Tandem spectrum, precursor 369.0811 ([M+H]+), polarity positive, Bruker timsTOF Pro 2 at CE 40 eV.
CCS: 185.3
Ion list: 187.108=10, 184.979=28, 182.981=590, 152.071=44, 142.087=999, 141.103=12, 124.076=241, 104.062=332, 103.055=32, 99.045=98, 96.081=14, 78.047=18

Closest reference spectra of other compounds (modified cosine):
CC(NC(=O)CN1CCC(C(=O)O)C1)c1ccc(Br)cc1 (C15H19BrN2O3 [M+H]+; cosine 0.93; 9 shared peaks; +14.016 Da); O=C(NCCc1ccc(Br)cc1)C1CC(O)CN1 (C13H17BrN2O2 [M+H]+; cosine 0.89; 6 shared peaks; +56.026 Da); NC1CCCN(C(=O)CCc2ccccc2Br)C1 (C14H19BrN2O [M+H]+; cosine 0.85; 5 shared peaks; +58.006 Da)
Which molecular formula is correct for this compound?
C16H21BrN2O3
Fragment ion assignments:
182.981 C8H8Br+, 142.087 C7H12NO2+, 124.076 C7H10NO+, 104.062 C8H8+, 99.045 C5H7O2+
SMILES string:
CC(NC(=O)CN1CCCC(C(=O)O)C1)c1ccc(Br)cc1
